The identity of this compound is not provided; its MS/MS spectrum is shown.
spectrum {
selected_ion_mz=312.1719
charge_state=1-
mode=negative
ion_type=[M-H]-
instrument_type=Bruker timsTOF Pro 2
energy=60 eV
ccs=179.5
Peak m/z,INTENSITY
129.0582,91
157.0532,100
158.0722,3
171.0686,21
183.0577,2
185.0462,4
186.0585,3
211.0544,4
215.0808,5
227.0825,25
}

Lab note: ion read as [M-H]-, so M = 312.1719 + 1.0073 = 313.1792 Da.
Elemental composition C18H23N3O2 (+0.5 ppm, RDBE 9), picked from 26 formulas within 10 ppm.
Explaining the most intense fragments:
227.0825 C13H11N2O2-, loss of C5H11N
215.0808 C12H11N2O2-, loss of C6H11N
185.0462 C11H7NO2-, loss of C7H15N2
171.0686 C11H9NO-, loss of C7H13N2O
157.0532 C10H7NO-, loss of C8H15N2O
129.0582 C9H7N-, loss of C9H15N2O2
The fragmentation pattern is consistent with Cc1cccc2c(O)c(C(=O)N(C)CC3CCCN3C)cnc12, formula C18H23N3O2.
The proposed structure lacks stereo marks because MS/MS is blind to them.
